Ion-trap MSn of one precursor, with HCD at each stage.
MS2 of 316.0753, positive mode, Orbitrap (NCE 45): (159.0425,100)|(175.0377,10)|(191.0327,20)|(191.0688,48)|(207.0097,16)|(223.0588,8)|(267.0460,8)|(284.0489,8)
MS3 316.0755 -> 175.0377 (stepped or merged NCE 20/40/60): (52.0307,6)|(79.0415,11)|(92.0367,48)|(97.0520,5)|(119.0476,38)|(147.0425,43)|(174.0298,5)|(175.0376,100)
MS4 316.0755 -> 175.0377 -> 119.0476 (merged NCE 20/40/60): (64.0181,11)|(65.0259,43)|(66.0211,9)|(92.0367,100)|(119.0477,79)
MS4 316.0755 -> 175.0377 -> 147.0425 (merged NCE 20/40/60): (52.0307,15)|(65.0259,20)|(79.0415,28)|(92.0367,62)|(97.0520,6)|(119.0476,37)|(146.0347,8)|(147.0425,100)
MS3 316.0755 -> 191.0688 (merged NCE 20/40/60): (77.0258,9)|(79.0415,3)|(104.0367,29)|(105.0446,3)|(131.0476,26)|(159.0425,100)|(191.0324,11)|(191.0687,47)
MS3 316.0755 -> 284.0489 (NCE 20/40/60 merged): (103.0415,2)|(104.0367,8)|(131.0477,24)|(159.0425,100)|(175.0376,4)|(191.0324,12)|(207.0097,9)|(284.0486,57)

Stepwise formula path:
C15H14N3O3S+ -(C7H9OS)-> C8H5N3O2+ -(C2O2)-> C6H5N3+
C15H14N3O3S+ -(C7H9OS)-> C8H5N3O2+ -(CO)-> C7H5N3O+
C15H14N3O3S+ -(C6H5OS)-> C9H9N3O2+
C15H14N3O3S+ -(CH4O)-> C14H10N3O2S+
ADDUCT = [M+H]+
FORMULA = C15H13N3O3S
SMILES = COC(=O)Nc1nc2ccc([S+]([O-])c3ccccc3)cc2[nH]1
NAME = [2-(methoxycarbonylamino)-1H-benzimidazol-5-yl]-oxido-phenylsulfanium
